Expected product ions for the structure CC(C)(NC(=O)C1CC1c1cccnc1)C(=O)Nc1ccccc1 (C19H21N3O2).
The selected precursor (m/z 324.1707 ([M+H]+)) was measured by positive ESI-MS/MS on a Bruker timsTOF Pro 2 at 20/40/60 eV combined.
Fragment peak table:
<productMz>324.1701 231.1131 203.1185 146.0604 134.0967 128.0498 118.0653 117.0575 94.0650 91.0544</productMz>
<ab>15 34 89 77 5 5 100 25 3 26</ab>
<assignment>"C19H22N3O2+" "C13H15N2O2+" "C12H15N2O+" "C9H8NO+" "C9H12N+" "C9H6N+" "C8H8N+" "C8H7N+" "C6H8N+" "C7H7+"</assignment>
